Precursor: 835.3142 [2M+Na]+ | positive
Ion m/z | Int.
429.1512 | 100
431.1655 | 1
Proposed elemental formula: C20H21F3N4O2
Precursor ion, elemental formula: C40H42F6N8NaO4+
MS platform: Bruker timsTOF Pro 2
Collision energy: 60 eV
Collision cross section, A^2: 283.4
